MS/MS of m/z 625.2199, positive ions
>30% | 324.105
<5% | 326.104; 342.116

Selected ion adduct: [2M+Na]+
Empirical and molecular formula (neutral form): C14H20FNO3S
Which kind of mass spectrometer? Bruker timsTOF Pro 2
Which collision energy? stepped 20/40/60 eV
Collision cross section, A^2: 250.0
